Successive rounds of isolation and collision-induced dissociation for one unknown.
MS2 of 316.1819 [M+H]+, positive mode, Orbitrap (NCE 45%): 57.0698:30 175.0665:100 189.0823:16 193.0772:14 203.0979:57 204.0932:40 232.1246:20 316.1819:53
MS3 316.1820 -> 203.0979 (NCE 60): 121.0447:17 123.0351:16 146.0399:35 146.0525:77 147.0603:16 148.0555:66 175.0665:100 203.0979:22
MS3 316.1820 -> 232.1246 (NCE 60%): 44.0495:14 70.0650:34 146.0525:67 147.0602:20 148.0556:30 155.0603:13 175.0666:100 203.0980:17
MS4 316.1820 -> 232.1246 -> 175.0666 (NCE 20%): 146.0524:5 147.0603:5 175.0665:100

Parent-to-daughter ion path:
C18H23FN3O+ -(C6H11NO)-> C12H12FN2+
C18H23FN3O+ -(C5H8O)-> C13H15FN3+ -(C3H7N)-> C10H8FN2+
Based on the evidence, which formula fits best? C18H22FN3O. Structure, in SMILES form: CCCCC(=O)N1CCCn2nc(-c3ccc(F)cc3)cc2C1. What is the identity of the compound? 1-[2-(4-FLUOROPHENYL)-4H,5H,6H,7H,8H-PYRAZOLO[1,5-A][1,4]DIAZEPIN-5-YL]PENTAN-1-ONE.
